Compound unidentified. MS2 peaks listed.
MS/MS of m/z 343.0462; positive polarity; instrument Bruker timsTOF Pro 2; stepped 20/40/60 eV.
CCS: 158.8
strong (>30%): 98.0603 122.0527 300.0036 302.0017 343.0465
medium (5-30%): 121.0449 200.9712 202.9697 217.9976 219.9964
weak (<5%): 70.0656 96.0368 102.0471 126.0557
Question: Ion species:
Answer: [M+H]+
Question: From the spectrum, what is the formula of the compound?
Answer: C14H16BrFN2O2
Question: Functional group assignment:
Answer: amide; lactam; benzene ring; aryl fluoride; aryl bromide
Question: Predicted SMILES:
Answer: CN1CC(C(=O)NCCc2ccc(F)c(Br)c2)CC1=O
